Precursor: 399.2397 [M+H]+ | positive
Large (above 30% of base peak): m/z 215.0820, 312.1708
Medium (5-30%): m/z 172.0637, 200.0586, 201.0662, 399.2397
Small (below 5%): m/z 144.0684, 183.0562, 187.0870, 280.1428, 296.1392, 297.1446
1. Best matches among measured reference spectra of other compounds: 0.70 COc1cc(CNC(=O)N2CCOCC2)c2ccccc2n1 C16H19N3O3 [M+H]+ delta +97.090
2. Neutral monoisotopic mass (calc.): 398.2318
3. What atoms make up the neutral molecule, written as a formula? C22H30N4O3
4. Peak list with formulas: 312.1708 C18H22N3O2+; 215.0820 C12H11N2O2+; 201.0662 C11H9N2O2+; 200.0586 C11H8N2O2+; 172.0637 C10H8N2O+
5. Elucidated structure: COc1ccccc1-n1ncc(C(=O)N2CCCCC2CN2CCOCC2)c1C
6. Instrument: Bruker timsTOF Pro 2
7. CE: 20/40/60 eV combined
8. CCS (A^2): 200.4
